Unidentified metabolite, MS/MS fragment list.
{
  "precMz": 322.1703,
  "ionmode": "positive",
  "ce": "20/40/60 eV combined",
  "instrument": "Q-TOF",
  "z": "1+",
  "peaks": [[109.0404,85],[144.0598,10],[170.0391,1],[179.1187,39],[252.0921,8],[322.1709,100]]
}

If [M+H]+ is correct, the neutral compound is 322.1703 - 1.0073 = 321.1630 Da.
Formula: C15H23N5OS, +2.2 ppm, RDBE 7 (one of 26 candidates at 10 ppm).
So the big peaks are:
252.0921 C10H14N5OS+, loss of C5H10
179.1187 C10H15N2O+, loss of C5H9N3S
144.0598 C5H10N3S+, loss of C10H14N2O
109.0404 C5H5N2O+, loss of C10H19N3S
Verdict: 5-methyl-1-(pentan-3-yl)-N-[5-(propan-2-yl)-1,3,4-thiadiazol-2-yl]-1H-pyrazole-3-carboxamide, formula C15H23N5OS, SMILES CCC(CC)n1nc(C(=O)Nc2nnc(C(C)C)s2)cc1C.
